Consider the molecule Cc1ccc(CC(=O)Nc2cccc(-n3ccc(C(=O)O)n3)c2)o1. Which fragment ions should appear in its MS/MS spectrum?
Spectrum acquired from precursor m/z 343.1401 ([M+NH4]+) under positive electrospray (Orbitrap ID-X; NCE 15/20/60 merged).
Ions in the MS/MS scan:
43.0177[37], 65.0383[21], 67.0539[46], 95.0489[999], 121.0282[22], 131.0601[27], 142.0524[26], 156.0554[21], 171.0551[28], 186.0660[76],
201.0771[39], 214.0612[32], 230.0559[192], 257.1395[65], 308.1033[41], 326.1136[910]
